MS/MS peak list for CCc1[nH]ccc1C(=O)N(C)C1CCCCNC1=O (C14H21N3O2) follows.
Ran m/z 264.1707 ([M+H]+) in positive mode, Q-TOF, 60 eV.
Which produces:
intense (>30%): m/z 122.061 [C7H8NO+],107.038 [C6H5NO+],79.043 [C5H5N+],94.066 [C6H8N+],84.082 [C5H10N+]
moderate (5-30%): m/z 98.097 [C6H12N+],93.058 [C6H7N+],77.040 [C6H5+]
faint (<5%): m/z 78.035 [C5H4N+],94.030 [C5H4NO+],70.066 [C4H8N+],92.051 [C6H6N+]
